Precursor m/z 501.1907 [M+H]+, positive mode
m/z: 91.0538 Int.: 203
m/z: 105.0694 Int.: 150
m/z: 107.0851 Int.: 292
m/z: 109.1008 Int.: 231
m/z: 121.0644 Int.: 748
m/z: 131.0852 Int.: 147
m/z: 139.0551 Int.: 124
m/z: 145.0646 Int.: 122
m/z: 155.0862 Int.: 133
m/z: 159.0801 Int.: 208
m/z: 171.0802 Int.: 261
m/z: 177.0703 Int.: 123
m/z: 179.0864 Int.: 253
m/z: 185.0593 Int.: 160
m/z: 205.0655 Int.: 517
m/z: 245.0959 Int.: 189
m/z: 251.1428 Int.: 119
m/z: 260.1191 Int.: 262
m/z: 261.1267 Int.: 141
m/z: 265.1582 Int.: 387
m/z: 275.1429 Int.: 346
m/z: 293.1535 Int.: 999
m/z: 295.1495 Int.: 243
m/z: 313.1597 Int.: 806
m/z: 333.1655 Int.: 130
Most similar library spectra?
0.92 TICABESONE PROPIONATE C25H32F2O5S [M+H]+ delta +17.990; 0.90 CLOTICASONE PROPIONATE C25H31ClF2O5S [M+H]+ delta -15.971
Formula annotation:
C25H31F3O5S
Fragmentation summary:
313.1597 C20H22FO2+, 205.0655 C12H10FO2+, 179.0864 C11H12FO+, 159.0801 C11H11O+, 121.0644 C8H9O+, 109.1008 C8H13+, 107.0851 C8H11+, 91.0538 C7H7+
How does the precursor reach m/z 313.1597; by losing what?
C5H10F2O3S
Chemical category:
Steroid esters
Connectivity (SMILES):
CCC(=O)OC1(C(=O)SCF)C(C)CC2C3CC(F)C4=CC(=O)C=CC4(C)C3(F)C(O)CC21C
Give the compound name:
Fluticasone propionate
Instrument:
Orbitrap ID-X
Collision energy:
stepped or merged NCE 15/20/60
